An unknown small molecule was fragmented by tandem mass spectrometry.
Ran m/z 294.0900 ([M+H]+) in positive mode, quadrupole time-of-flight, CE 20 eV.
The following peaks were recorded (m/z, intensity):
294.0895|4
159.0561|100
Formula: C13H15N3O3S
Smiles: Cc1ccc2[nH]nc(C(=O)N3CCS(=O)(=O)CC3)c2c1
